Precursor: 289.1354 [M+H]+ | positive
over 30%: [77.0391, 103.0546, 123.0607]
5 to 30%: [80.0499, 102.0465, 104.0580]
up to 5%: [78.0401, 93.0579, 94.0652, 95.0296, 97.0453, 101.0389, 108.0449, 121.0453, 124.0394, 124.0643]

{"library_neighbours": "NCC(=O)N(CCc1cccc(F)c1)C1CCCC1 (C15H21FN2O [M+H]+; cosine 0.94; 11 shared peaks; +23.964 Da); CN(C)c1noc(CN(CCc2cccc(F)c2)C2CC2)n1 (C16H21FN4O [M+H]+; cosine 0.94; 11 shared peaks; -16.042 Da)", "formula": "C16H17FN2O2", "fragments": "123.0607 C8H8F+, 103.0546 C8H7+, 77.0391 C6H5+", "name": "2-({[2-(4-fluorophenyl)ethyl](methyl)amino}methyl)pyridine-3-carboxylic acid", "smiles": "CN(CCc1ccc(F)cc1)Cc1ncccc1C(=O)O", "instrument": "Bruker timsTOF Pro 2", "collision_energy": "60 eV", "ccs": "160.7"}
